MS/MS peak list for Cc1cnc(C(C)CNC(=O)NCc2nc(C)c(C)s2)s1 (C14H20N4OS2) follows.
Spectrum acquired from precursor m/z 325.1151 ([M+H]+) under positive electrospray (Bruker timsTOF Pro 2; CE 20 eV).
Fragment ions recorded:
strong (>30%): 126.0377 143.0641 157.0799 169.0435 183.0590
medium (5-30%): 140.0535 325.1152
